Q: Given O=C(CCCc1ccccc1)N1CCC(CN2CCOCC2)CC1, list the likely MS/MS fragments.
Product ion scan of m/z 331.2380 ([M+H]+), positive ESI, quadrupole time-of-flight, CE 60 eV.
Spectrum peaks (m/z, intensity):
intense [30-100%]: 98.098 [C6H12N+] 91.055 [C7H7+]
moderate [5-30%]: 129.071 [C10H9+] 128.063 [C10H8+]
faint [0-5%]: 127.055 [C10H7+] 117.071 [C9H9+] 105.071 [C8H9+] 147.081 [C10H11O+]
